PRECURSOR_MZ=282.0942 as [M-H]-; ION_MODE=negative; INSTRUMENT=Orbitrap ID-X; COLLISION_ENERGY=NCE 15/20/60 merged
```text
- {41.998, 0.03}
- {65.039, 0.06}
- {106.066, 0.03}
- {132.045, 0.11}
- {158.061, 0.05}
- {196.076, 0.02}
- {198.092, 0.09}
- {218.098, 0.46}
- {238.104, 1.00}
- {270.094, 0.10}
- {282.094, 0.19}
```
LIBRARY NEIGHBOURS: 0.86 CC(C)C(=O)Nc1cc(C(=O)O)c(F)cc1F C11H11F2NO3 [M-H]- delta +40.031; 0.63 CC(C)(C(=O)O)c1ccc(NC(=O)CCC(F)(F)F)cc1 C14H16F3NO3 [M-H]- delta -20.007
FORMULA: C14H15F2NO3
NEUTRAL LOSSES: CO2 (carbon dioxide) to 238.104
SMILES: CC(F)(F)C1(C(=O)Nc2cccc(CC(=O)O)c2)CC1
